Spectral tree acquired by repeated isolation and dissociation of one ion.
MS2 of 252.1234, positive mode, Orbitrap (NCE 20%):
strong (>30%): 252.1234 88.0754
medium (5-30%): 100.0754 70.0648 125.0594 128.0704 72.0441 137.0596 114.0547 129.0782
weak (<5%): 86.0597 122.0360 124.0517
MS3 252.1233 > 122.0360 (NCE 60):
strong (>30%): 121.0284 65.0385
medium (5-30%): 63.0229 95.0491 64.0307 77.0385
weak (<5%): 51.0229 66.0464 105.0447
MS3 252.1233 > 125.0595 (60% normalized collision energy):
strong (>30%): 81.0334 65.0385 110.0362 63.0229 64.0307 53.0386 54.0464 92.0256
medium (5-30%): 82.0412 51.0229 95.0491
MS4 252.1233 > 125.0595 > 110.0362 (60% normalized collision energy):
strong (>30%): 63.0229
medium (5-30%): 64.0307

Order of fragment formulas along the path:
C13H18NO4+ -(C6H12NO2)-> C7H6O2+
C13H18NO4+ -(C6H9NO2)-> C7H9O2+ -(CH3)-> C6H6O2+
- What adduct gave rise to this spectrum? [M+H]+
- State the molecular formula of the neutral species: C13H17NO4
- Give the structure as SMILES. COc1ccccc1OCC(=O)N1CC(C)(O)C1
